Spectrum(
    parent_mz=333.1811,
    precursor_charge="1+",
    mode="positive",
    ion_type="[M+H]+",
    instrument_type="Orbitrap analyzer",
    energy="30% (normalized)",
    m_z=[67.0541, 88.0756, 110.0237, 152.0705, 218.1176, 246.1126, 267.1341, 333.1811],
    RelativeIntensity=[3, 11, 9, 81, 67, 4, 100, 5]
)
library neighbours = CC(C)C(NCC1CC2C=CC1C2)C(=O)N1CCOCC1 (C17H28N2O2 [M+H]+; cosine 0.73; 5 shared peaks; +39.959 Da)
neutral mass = 332.1736
formula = C18H24N2O4
fragments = 267.1341 C13H19N2O4+; 246.1126 C14H16NO3+; 218.1176 C13H16NO2+; 152.0705 C8H10NO2+; 88.0756 C4H10NO+
smiles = CCCC(C(=O)N1CCOCC1)N1C(=O)C2C3C=CC(C3)C2C1=O
